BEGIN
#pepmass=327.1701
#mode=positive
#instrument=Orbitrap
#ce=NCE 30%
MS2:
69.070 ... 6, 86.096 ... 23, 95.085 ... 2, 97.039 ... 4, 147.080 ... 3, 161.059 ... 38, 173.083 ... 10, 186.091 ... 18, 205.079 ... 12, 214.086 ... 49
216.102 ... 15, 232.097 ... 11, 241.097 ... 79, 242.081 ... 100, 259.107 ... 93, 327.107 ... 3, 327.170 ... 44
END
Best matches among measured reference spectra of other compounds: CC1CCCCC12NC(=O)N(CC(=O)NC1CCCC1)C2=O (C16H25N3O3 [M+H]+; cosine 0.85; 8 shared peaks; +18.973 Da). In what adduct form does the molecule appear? [M+H]+. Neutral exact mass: 326.1630. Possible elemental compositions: C19H22N2O3 (-0.7 ppm), C15H26F3O2P (+1.8 ppm), C16H23FN2O4 (-4.2 ppm); 19 CHNOPSFCl formulas within 5 ppm. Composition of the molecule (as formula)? C19H22N2O3. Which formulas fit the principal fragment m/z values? 259.107 C14H15N2O3+, 242.081 C14H12NO3+, 241.097 C14H13N2O2+. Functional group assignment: amide; benzene ring. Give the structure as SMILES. CC1Cc2cc(-c3cc(CC(=O)NC4CCCC4)no3)ccc2O1.
